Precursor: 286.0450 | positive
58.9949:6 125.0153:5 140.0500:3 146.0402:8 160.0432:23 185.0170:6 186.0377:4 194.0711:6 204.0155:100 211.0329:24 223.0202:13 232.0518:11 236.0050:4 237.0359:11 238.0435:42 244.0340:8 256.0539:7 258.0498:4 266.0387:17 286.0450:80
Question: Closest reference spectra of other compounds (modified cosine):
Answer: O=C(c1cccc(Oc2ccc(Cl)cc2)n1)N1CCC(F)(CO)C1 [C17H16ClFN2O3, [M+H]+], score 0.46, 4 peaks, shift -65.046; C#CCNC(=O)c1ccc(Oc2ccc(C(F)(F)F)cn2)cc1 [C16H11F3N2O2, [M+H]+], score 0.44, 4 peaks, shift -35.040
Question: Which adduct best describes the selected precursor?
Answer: [M+H-H2O]+
Question: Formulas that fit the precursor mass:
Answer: C8H10ClN7O4 (0.0 ppm), C6H12ClF2N7OS (+0.7 ppm), C14H10FN3O2S (+1.7 ppm); 25 CHNOPSFCl formulas within 5 ppm
Question: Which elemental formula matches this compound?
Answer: C14H10FN3O2S
Question: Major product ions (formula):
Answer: 266.0387 C14H8N3OS+, 238.0435 C13H8N3S+, 160.0432 C9H5FN2+
Question: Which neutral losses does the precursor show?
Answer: FH (hydrogen fluoride) to 266.0387
Question: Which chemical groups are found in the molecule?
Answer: amide, benzene ring, pyridine, thiazole, aryl fluoride
Question: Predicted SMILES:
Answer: Cc1cnc(NC(=O)c2c[nH]c3c(F)cccc3c2=O)s1
Question: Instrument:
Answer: Orbitrap ID-X
Question: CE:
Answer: NCE 60%
